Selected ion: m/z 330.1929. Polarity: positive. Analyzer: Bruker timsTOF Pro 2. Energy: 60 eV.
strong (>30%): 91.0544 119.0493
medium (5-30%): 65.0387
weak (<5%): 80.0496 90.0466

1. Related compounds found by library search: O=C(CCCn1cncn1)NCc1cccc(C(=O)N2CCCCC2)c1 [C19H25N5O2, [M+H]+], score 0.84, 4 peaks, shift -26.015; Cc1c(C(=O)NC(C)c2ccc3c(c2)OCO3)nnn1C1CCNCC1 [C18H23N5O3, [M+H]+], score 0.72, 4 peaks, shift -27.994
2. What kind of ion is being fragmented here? [M+H]+
3. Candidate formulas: C17H23N5O2 (+1.4 ppm), C13H28FNO7 (+2.0 ppm), C15H22F3N5 (+8.8 ppm); 26 CHNOPSFCl formulas within 10 ppm
4. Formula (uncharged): C17H23N5O2
5. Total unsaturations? 9
6. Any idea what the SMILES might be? COC1CN(Cc2cccc(C(=O)N(C)C)c2)CC1c1c[nH]nn1
